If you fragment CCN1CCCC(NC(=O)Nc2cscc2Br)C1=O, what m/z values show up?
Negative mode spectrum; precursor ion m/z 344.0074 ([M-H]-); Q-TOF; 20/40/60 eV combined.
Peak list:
MEDIUM [5-30%]	167.0825 [C8H11N2O2-]
TALL [>30%]	78.9194 [Br-]; 175.9171 [C4H3BrNS-]; 344.0077 [C12H15BrN3O2S-]
Ion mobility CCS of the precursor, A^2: 170.8
